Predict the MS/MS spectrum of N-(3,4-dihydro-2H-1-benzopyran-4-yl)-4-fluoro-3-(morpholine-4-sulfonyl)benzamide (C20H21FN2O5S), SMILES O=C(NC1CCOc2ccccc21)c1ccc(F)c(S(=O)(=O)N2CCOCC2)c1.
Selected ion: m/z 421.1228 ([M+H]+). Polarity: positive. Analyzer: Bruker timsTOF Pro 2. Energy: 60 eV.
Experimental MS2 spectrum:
strong (>30%): 105.070 133.066
medium (5-30%): 77.037 79.055 91.053
Ion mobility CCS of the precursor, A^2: 201.9
